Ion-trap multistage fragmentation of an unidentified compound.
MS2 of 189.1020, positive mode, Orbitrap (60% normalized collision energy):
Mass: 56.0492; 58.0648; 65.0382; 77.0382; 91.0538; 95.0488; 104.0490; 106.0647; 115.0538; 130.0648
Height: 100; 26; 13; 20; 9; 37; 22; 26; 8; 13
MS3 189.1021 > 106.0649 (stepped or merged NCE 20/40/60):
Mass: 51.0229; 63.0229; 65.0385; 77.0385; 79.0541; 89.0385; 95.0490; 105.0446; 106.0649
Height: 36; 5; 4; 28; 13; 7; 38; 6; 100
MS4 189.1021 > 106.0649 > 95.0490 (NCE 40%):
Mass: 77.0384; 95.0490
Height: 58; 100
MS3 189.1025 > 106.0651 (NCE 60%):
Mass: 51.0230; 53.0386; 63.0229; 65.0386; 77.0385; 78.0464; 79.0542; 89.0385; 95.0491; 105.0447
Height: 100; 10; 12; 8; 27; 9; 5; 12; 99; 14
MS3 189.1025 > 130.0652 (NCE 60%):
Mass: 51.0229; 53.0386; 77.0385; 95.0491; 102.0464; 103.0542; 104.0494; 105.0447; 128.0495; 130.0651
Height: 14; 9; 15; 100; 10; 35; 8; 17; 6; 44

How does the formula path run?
C11H13N2O+ -(C2H5NO)-> C9H8N+
What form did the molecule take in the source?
[M+H]+
Proposed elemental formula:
C11H12N2O
What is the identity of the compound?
antipyrine
Translate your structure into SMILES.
Cc1cc(=O)n(-c2ccccc2)n1C
